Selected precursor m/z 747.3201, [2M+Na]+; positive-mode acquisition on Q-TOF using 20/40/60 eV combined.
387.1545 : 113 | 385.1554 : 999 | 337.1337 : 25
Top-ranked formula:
C19H26N2O3S
Calculated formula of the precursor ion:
C38H52N4NaO6S2+
Identify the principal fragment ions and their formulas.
385.1554 C19H26N2NaO3S+
